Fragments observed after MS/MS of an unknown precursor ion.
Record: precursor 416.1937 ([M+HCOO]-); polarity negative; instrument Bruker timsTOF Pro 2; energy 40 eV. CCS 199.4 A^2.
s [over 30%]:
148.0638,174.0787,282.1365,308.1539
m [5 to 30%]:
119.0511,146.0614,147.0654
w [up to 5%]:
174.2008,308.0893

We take [M+HCOO]-, so the intact neutral weighs 416.1937 - 44.9982 = 371.1955 Da.
Formula: C19H25N5O3, -0.7 ppm, RDBE 10 (one of 50 candidates at 10 ppm).
Explained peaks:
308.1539 C17H18N5O-, loss of C3H8O4
282.1365 C15H16N5O-, loss of C5H10O4
174.0787 C8H8N5-, loss of C12H18O5
148.0638 C6H6N5-, loss of C14H20O5
119.0511 C8H7O-, loss of C12H19N5O4
Possible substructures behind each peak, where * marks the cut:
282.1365 *n1cnc2c(N(C)CCc3ccccc3OC)ncnc21
174.0787 *CCN(C)c1ncnc2c1ncn2*
148.0638 *N(C)c1ncnc2c1ncn2*
119.0511 *Cc1ccccc1OC
Record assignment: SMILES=COc1ccccc1CCN(C)c1ncnc2c1ncn2C(CO)C(C)O; formula=C19H25N5O3
